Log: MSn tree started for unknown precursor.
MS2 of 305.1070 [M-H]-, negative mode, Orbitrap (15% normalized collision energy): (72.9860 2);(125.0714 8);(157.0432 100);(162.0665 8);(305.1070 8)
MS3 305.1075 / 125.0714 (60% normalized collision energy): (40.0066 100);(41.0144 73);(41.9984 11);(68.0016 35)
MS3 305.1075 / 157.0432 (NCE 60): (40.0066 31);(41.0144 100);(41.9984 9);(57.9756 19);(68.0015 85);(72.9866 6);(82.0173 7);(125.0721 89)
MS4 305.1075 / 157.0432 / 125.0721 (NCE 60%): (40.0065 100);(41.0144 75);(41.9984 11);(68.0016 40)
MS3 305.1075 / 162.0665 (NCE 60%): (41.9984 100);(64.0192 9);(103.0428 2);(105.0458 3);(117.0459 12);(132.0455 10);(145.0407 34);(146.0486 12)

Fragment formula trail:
C14H17N4O2S-, minus C8H8N2O gives C6H9N2OS-, minus S gives C6H9N2O-
C14H17N4O2S-, minus C6H9NOS gives C8H8N3O-
1. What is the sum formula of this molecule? C14H18N4O2S
2. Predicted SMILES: Cc1cc(C)n(NC(=S)NC(=O)CC(C)C)c(=O)c1C#N
3. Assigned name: N-(3-cyano-4,6-dimethyl-2-oxo-1(2H)-pyridinyl)-N'-(3-methylbutanoyl)thiourea
